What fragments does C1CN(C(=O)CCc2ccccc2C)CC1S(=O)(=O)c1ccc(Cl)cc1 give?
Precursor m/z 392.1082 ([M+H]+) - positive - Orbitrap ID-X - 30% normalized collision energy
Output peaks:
70.0650 2% = C4H8N+
105.0698 7% = C8H9+
119.0854 17% = C9H11+
246.0350 100% = C10H13ClNO2S+
392.1077 5% = C20H23ClNO3S+
